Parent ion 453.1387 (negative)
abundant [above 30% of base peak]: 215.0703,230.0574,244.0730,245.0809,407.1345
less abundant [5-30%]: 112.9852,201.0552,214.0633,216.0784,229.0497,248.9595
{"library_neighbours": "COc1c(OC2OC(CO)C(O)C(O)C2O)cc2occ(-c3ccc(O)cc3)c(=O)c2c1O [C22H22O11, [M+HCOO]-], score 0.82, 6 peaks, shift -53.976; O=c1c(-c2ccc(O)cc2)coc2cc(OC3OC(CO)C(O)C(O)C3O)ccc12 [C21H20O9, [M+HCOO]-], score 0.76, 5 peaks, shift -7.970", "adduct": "[M+HCOO]-", "candidate_formulas": "C24H24O4S (+2.4 ppm), C20H24O9 (-3.8 ppm), C17H18F6N4O (+4.9 ppm); 91 CHNOPSFCl formulas within 5 ppm", "formula": "C20H24O9", "fragments": "407.1345 C20H23O9-, 245.0809 C14H13O4-, 244.0730 C14H12O4-, 230.0574 C13H10O4-, 229.0497 C13H9O4-, 216.0784 C13H12O3-, 215.0703 C13H11O3-, 201.0552 C12H9O3-", "np_class": "Polyketides / Naphthalenes", "smiles": "COc1cc(OC2OC(CO)C(O)C(O)C2O)cc2cc(C)c(C(C)=O)c(O)c12", "name": "Tinnevellin glucoside", "instrument": "Orbitrap ID-X", "collision_energy": "NCE 15/20/60 merged"}
